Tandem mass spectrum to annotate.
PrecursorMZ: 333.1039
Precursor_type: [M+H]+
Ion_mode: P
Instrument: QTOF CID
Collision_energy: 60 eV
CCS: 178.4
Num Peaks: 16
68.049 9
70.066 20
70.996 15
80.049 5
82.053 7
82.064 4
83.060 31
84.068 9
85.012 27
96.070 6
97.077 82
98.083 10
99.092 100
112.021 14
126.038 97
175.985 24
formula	C12H20N4O3S2
name	2-{4-[(2,4-dimethyl-1,3-thiazol-5-yl)sulfonyl]piperazin-1-yl}-N-methylacetamide
smiles	CNC(=O)CN1CCN(S(=O)(=O)c2sc(C)nc2C)CC1
